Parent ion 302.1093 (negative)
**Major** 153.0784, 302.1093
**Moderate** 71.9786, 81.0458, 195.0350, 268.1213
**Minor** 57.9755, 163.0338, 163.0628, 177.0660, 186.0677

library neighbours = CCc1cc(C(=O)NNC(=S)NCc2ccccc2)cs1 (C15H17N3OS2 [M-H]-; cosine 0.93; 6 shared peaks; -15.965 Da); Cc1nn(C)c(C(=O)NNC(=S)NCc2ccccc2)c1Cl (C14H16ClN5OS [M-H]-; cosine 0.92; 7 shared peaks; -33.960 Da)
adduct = [M-H]-
neutral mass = 303.1154
formula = C14H17N5OS
groups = amide; benzene ring; pyrazole
smiles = Cc1ccn(CC(=O)NNC(=S)NCc2ccccc2)n1
instrument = Orbitrap ID-X
collision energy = NCE 20
